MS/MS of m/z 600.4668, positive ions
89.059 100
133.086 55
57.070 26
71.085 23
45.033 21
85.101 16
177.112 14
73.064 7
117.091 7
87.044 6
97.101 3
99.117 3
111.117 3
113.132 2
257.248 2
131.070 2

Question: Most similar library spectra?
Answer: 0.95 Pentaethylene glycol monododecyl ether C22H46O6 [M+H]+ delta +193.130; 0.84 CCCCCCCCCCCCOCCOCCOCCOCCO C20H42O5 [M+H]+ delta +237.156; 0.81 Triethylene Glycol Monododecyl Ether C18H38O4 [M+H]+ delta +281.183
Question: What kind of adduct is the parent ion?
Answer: [M+NH4]+
Question: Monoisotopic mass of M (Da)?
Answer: 582.4343
Question: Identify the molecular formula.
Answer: C30H62O10
Question: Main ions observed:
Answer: 177.112 C8H17O4+; 133.086 C6H13O3+; 89.059 C4H9O2+; 85.101 C6H13+; 73.064 C4H9O+; 71.085 C5H11+; 57.070 C4H9+; 45.033 C2H5O+
Question: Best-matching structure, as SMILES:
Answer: CCCCCCCCCCCCOCCOCCOCCOCCOCCOCCOCCOCCOCCO
Question: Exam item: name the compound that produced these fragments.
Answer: Polidocanol
Question: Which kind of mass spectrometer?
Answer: Orbitrap ID-X
Question: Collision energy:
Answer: 30% (normalized)
